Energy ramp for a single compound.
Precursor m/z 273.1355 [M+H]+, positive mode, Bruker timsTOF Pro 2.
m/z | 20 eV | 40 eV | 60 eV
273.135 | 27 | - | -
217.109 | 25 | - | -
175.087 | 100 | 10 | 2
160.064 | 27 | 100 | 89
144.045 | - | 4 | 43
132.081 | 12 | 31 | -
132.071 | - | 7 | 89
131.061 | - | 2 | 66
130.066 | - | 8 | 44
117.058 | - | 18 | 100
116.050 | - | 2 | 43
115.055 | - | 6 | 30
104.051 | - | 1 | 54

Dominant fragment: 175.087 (C10H11N2O+) at low energy, 117.058 (C8H7N+) at high energy.
Determine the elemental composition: C14H16N4O2. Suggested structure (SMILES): CCc1nc(CNc2cccc3c2CCNC3=O)no1. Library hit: 5-{[(5-ethyl-1,2,4-oxadiazol-3-yl)methyl]amino}-1,2,3,4-tetrahydroisoquinolin-1-one.
